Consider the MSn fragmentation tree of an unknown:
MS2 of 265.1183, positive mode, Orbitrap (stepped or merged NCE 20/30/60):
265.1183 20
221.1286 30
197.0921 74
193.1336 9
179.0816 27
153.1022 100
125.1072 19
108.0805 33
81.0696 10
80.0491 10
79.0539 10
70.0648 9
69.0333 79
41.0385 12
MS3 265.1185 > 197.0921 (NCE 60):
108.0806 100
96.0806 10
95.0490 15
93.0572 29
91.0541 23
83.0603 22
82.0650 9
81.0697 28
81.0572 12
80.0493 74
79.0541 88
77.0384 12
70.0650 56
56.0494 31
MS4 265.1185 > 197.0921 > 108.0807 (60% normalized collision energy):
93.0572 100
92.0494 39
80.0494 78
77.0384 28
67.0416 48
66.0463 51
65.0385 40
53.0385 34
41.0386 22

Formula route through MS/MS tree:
C13H17N2O4+ -(C4H4O)-> C9H13N2O3+ -(C2H3NO3)-> C7H10N+
{"adduct": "[M+H]+", "formula": "C13H16N2O4", "smiles": "O=C(O)c1ncoc1C1CCCN(C(=O)C2CC2)C1"}
